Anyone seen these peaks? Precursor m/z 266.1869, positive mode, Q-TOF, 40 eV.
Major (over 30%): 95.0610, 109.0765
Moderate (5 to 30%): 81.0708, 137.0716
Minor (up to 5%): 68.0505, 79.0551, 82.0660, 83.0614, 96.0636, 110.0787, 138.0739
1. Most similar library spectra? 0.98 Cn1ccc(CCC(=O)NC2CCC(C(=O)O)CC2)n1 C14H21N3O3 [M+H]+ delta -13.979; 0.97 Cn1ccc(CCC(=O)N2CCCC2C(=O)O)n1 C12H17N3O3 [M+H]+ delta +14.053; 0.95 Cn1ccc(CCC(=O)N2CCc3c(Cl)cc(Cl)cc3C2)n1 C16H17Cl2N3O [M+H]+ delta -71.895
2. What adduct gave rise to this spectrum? [M+H]+
3. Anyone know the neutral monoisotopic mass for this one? 265.1790
4. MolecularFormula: C14H23N3O2
5. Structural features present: amide, alcohol, pyrazole
6. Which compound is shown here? N-methyl-3-(1-methyl-1H-pyrazol-3-yl)-N-[(1r,4r)-4-hydroxycyclohexyl]propanamide
7. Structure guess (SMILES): CN(C(=O)CCc1ccn(C)n1)C1CCC(O)CC1
